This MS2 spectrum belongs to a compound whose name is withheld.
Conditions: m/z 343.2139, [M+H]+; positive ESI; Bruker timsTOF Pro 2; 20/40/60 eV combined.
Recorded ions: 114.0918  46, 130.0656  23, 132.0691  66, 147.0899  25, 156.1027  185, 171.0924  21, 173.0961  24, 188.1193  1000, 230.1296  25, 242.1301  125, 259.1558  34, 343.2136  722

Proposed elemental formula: C19H26N4O2
Top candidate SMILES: Cc1cc(C)n(-c2cccc(NC(=O)CCNC(=O)C(C)(C)C)c2)n1
